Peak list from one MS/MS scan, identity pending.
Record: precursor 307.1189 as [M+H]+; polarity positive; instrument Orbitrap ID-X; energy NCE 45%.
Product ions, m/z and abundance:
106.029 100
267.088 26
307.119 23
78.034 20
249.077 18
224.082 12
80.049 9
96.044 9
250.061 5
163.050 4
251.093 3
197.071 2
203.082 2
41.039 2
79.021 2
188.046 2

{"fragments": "267.088 C14H11N4O2+, 106.029 C6H4NO+, 78.034 C5H4N+", "formula": "C17H14N4O2", "smiles": "O=C(Nc1ccc2ncn(C3CC3)c(=O)c2c1)c1cccnc1"}
